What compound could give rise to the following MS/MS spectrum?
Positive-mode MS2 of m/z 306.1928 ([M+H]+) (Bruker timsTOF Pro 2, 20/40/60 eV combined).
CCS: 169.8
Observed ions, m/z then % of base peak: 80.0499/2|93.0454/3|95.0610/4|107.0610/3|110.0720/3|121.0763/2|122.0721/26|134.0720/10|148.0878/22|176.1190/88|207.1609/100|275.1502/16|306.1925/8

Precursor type [M+H]+; M(neutral) = 306.1928 - 1.0073 = 305.1855 Da.
Q: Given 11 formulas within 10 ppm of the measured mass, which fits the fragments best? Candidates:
C15H23N5O2 +1.1 ppm, 100%
C10H23F4N5O +5.4 ppm, 50%
C13H22F3N5 +9.2 ppm, 57%
C15H28FNO2S +10.0 ppm, 52%
Most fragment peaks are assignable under C15H23N5O2, so it is kept (+1.1 ppm, RDBE 7).
Given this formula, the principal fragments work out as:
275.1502 C14H19N4O2+, loss of methylamine (CH5N)
207.1609 C11H19N4+, loss of C4H5NO2
176.1190 C10H14N3+, loss of C5H10N2O2
148.0878 C8H10N3+, loss of C7H14N2O2
134.0720 C7H8N3+, loss of C8H16N2O2
122.0721 C6H8N3+, loss of C9H16N2O2
95.0610 C5H7N2+, loss of C10H17N3O2
Possible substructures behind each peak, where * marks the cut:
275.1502 *C(=O)CC(=O)N(C)C1CCCN(c2ccc(C)nn2)C1
207.1609 *N(C)C1CCCN(c2ccc(C)nn2)C1
176.1190 *C1CCCN(c2ccc(C)nn2)C1
95.0610 *c1ccc(C)nn1
With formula C15H23N5O2, the structure that explains the spectrum is CNC(=O)CC(=O)N(C)C1CCCN(c2ccc(C)nn2)C1.
Stereochemistry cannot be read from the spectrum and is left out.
